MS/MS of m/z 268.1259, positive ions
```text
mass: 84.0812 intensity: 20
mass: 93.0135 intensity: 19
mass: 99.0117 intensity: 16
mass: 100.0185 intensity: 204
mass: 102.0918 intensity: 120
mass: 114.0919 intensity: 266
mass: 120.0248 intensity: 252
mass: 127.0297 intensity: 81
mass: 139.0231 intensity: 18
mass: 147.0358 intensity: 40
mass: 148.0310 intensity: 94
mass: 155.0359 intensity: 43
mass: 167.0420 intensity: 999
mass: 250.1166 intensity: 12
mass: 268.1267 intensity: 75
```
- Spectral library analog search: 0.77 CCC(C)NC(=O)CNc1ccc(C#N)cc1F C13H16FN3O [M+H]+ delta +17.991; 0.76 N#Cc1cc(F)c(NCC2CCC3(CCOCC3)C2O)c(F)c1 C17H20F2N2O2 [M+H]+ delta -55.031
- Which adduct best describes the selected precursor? [M+H]+
- What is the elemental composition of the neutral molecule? C13H15F2N3O
- Annotated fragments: 167.0420 C8H5F2N2+; 120.0248 C7H3FN+; 114.0919 C6H12NO+
- Which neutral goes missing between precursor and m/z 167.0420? C5H11NO
- What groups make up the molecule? amide, aniline nitrogen, nitrile, benzene ring, aryl fluoride
- Predicted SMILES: C(CC(=O)NCCC)Nc1c(F)cc(C#N)cc1F
- Instrument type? Bruker timsTOF Pro 2
- Which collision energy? 20/40/60 eV combined
- CCS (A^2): 163.9
